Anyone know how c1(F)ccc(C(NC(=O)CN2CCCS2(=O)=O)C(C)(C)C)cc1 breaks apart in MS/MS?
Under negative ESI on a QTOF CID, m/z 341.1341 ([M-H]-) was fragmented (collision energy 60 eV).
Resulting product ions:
m/z 63.963 [205][O2S-] 64.971 [293][HO2S-] 90.987 [23][C2H3O2S-] 91.982 [666][CH2NO2S-] 120.013 [999][C3H6NO2S-].
Ion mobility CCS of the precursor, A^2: 179.2
